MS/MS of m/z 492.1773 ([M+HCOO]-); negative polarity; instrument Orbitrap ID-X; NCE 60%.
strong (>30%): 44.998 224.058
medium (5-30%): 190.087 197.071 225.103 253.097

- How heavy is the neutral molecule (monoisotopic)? 447.1794
- Formulas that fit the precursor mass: C13H25F4N9O2S (+0.7 ppm), C25H25N3O5 (-0.7 ppm), C12H27ClF5N7O3 (+1.5 ppm), C20H34ClN3O2S2 (+2.2 ppm), C15H35Cl2N7S2 (+4.1 ppm); 89 CHNOPSFCl formulas within 5 ppm
- Anyone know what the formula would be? C25H25N3O5
- Annotate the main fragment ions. 253.097 C15H13N2O2-; 225.103 C14H13N2O-
- Give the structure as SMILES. CCN1C(=O)c2cc(NC(=O)NCc3ccc(OC)c(OC)c3)ccc2Oc2ccccc21
